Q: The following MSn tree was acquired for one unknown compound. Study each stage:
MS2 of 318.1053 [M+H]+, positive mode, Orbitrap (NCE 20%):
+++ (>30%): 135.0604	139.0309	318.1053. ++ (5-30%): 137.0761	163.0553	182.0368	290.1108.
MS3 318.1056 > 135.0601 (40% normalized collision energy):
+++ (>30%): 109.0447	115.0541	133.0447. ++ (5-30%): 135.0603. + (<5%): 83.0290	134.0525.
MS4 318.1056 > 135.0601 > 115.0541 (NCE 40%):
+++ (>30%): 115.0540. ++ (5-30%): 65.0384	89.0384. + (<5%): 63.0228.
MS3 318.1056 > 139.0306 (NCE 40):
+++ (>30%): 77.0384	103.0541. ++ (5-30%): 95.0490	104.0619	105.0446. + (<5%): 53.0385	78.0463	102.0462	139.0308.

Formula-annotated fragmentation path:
C18H18ClFNO+ -(C9H10ClNO)-> C9H8F+ -(FH)-> C9H7+
C18H18ClFNO+ -(C10H10FNO)-> C8H8Cl+
Determine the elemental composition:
C18H17ClFNO
Propose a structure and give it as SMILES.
O=C(NCCc1ccc(Cl)cc1)C1(c2ccc(F)cc2)CC1
